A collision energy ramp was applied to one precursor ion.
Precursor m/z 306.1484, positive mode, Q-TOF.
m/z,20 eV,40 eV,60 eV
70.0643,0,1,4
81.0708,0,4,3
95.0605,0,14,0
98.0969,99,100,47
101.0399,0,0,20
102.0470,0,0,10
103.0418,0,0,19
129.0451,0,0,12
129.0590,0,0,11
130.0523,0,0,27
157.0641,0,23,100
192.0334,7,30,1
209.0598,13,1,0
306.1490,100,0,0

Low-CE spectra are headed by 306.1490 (C15H21ClN5+); high-CE spectra are headed by 157.0641 (C9H7N3+).
So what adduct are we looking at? [M+H]+
Chemical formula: C15H20ClN5
Which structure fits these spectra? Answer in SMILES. CC1CC(NCc2ccc(Cl)cc2-n2cncn2)CCN1
